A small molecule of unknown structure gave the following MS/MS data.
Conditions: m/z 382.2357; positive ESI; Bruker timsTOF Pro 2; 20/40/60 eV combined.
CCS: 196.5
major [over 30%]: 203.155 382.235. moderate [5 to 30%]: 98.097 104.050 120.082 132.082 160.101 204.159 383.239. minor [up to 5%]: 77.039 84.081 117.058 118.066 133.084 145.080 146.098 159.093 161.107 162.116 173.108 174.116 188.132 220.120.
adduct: [M+H]+
formula: C20H27N7O
smiles: COCc1cc(NC(C)CN2CCN(c3ccccc3)CC2)n2ncnc2n1
